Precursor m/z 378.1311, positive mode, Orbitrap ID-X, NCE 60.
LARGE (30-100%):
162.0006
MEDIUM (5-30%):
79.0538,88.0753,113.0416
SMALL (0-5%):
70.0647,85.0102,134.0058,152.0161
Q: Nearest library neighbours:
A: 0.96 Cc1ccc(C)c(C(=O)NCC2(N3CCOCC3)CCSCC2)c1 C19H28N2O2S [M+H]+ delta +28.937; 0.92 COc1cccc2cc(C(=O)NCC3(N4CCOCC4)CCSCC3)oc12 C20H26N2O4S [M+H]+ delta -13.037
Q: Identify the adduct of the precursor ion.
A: [M+H]+
Q: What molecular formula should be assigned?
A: C18H23N3O2S2
Q: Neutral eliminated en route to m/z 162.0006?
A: C10H20N2OS
Q: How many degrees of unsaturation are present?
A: 9
Q: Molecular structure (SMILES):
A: O=C(NCC1(N2CCOCC2)CCSCC1)c1ccc2ncsc2c1
